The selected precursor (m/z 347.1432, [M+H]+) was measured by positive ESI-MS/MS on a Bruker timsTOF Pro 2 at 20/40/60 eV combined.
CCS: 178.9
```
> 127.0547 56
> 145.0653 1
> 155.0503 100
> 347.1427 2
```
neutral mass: 346.1351
candidate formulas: C26H18O (+0.5 ppm), C13H17F3N6O2 (-1.7 ppm), C18H22N2O3S (+2.3 ppm), C14H26F3O2PS (+4.6 ppm), C15H23F5OS (-8.8 ppm); 78 CHNOPSFCl formulas within 10 ppm
formula: C18H22N2O3S
fragments: 155.0503 C11H7O+, 127.0547 C10H7+
name: N-[1-(ethanesulfonyl)piperidin-4-yl]naphthalene-1-carboxamide
smiles: CCS(=O)(=O)N1CCC(NC(=O)c2cccc3ccccc23)CC1
